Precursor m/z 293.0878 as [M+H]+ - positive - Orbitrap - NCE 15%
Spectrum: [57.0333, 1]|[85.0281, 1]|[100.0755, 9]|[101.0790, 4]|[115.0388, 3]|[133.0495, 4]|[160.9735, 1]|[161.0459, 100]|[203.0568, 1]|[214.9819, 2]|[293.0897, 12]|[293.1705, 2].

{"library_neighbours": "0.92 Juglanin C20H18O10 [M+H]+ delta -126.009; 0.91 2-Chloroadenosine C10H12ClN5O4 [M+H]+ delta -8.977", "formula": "C12H12N4O5", "fragments": "161.0459 C7H5N4O+; 133.0495 C5H9O4+", "class": "Pyrrolopyrimidine nucleosides and nucleotides", "smiles": "N#Cc1cn(C2OC(CO)C(O)C2O)c2nc[nH]c(=O)c12", "name": "Jaspamycin"}
